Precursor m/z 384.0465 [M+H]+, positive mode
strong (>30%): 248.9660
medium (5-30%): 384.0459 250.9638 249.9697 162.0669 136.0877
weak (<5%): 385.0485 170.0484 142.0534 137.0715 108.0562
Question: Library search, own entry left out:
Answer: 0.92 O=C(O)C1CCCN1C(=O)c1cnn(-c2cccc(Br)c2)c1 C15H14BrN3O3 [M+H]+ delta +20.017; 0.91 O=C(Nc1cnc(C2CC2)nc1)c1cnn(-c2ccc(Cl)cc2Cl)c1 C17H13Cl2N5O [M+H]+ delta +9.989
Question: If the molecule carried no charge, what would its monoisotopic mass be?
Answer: 383.0382
Question: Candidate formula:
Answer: C17H14BrN5O
Question: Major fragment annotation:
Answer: 248.9660 C10H6BrN2O+; 170.0484 C8H4N5+; 162.0669 C8H8N3O+; 142.0534 C9H6N2+; 136.0877 C7H10N3+
Question: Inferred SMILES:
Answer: O=C(Nc1cnc(C2CC2)nc1)c1cnn(-c2cccc(Br)c2)c1
Question: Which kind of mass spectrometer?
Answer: Bruker timsTOF Pro 2
Question: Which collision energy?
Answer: 40 eV
Question: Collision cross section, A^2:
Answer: 194.3
